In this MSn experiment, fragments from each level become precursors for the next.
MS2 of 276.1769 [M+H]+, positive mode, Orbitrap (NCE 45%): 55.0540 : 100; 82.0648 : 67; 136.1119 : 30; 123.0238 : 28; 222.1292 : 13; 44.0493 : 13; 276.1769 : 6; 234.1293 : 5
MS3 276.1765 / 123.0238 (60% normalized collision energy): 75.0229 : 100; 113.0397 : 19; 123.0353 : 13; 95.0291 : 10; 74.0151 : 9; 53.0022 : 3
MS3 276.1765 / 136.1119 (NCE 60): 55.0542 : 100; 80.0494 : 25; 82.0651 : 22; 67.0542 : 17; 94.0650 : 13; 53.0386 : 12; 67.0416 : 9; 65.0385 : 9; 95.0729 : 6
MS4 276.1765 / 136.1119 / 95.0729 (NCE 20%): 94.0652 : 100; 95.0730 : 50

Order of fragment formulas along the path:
C17H23FNO+, minus C10H19N gives C7H4FO+
C17H23FNO+, minus C8H9FO gives C9H14N+, minus C3H5 gives C6H9N+
{"formula": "C17H22FNO", "class": "Organic oxygen compounds > Organooxygen compounds > Carbonyl compounds", "smiles": "O=C(CC1CCN(CC2CC2)CC1)c1ccc(F)cc1"}
